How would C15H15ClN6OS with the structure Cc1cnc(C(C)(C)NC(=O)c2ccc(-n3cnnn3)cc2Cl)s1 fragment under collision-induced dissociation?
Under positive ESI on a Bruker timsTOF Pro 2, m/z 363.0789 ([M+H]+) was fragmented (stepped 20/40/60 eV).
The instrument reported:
73.0113 9
100.0223 3 C4H6NS+
123.9957 4
140.0538 100 C7H10NS+
179.0015 6
